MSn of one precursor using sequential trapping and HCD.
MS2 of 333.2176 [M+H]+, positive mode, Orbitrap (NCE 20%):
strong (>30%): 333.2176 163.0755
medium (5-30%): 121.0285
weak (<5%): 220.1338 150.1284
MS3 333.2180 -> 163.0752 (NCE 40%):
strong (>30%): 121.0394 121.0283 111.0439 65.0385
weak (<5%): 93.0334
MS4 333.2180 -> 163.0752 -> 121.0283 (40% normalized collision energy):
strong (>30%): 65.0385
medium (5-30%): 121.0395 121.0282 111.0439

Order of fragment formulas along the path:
C19H29N2O3+ -(C9H18N2O)-> C10H11O2+ -(C3H6)-> C7H5O2+
- Molecular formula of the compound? C19H28N2O3
- Report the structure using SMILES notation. CC(C)Oc1ccc(C(=O)N2CCCN(C3CCOC3)CC2)cc1
